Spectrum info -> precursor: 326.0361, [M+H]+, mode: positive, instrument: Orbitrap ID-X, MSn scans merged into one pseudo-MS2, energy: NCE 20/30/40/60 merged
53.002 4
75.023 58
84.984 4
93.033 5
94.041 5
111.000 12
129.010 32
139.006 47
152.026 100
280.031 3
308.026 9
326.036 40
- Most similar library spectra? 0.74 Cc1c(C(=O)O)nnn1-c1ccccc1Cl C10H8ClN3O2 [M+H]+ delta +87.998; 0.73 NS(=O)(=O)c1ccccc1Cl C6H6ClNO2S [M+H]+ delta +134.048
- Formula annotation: C13H12ClN3O3S
- Top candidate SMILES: CC(=NNC1=NC(=O)C(CC(=O)O)S1)c1ccc(Cl)cc1
